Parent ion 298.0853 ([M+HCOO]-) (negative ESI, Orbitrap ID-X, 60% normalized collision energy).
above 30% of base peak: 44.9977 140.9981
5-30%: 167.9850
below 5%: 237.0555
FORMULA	C13H16ClNO2
FRAGMENTS	237.0555 C12H12ClNO2-; 167.9850 C7H3ClNO2-
RDBE	6
SMILES	COc1ccc(NC(=O)C2CC2(C)C)cc1Cl
